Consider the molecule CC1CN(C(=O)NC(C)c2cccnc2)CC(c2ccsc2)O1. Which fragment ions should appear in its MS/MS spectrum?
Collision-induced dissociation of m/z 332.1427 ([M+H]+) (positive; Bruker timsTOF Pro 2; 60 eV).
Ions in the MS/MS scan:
mz=149.072; h=100
mz=106.066; h=71
mz=106.053; h=46
mz=79.042; h=46
mz=107.073; h=35
mz=134.048; h=32
mz=97.012; h=6
mz=80.050; h=4
mz=78.034; h=4
mz=111.026; h=3
mz=136.021; h=3
mz=77.039; h=3
mz=99.027; h=2
CCS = 180.3
